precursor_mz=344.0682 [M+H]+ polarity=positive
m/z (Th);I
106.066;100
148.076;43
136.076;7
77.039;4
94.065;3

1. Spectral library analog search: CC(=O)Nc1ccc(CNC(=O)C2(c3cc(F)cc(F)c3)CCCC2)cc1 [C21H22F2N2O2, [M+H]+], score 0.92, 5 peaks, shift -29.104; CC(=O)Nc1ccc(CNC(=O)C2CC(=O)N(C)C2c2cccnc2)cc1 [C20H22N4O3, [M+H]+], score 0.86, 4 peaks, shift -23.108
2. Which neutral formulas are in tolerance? C14H12F3N3O2S (+2.0 ppm), C19H9N3O4 (+4.7 ppm), C14H7F2N7O2 (-5.8 ppm); 104 CHNOPSFCl formulas within 10 ppm
3. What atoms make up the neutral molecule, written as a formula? C14H12F3N3O2S
4. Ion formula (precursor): C14H13F3N3O2S+
5. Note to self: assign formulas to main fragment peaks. 148.076 C9H10NO+, 136.076 C8H10NO+, 106.066 C7H8N+
6. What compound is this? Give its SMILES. CC(=O)Nc1ccc(CNC(=O)c2scnc2C(F)(F)F)cc1
7. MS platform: Bruker timsTOF Pro 2
8. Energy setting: 20/40/60 eV combined
9. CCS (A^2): 175.5
